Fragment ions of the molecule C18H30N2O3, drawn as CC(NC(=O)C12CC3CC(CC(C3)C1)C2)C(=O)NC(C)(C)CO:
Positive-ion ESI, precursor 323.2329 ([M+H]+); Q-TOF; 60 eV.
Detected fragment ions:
low: 72.0811 [C4H10N+] 77.0389 81.0703 [C6H9+] 91.0547. mid: 79.0543 [C6H7+] 93.0702 [C7H9+] 107.0857 [C8H11+]. high: 135.1171 [C10H15+].
